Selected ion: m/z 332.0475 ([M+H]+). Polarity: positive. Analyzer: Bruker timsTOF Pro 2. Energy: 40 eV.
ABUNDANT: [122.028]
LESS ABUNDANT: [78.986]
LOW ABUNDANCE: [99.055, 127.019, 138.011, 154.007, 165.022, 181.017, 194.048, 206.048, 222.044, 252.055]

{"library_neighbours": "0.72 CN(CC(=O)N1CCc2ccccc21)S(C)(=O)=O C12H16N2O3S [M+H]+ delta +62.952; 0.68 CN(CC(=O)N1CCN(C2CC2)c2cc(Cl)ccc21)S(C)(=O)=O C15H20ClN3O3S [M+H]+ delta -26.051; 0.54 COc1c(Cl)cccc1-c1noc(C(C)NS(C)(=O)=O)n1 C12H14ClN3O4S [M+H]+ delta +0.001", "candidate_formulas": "C12H14ClN3O4S (+2.6 ppm), C11H14N3O5PS (+3.2 ppm), C10H10F5N3O2S (-3.5 ppm), C13H15ClFN3S2 (+6.7 ppm); 93 CHNOPSFCl formulas within 10 ppm", "formula": "C12H14ClN3O4S", "groups": "methoxy, sulfonamide, benzene ring, aryl chloride", "smiles": "O=S(C)(=O)N(C)Cc1nc(-c2cccc(Cl)c2OC)no1"}
